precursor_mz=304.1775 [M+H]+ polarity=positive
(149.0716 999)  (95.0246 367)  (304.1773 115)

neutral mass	303.1695
candidate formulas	C10H24F3N5S (-0.8 ppm), C15H21N5O2 (+2.3 ppm), C13H26N3O3P (-3.1 ppm), C9H23F2N5O4 (-5.2 ppm), C12H25N5O2S (-8.8 ppm); 14 CHNOPSFCl formulas within 10 ppm
formula	C15H21N5O2
fragments	149.0716 C8H9N2O+, 95.0246 C4H3N2O+
smiles	N1(C)C(=O)NC2CN(C(=O)c3cnn(C4CCC4)c3)CCC21
instrument	Bruker timsTOF Pro 2
collision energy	20/40/60 eV combined
ccs	173.1
